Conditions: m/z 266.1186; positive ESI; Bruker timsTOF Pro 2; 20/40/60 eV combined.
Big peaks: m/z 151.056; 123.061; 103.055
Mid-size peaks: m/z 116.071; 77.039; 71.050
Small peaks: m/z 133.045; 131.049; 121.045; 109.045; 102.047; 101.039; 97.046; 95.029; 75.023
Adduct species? [M+H]+
Anyone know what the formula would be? C14H16FNO3
Structure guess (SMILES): O=C(NC1CCOc2c(F)cccc21)C1CCCO1
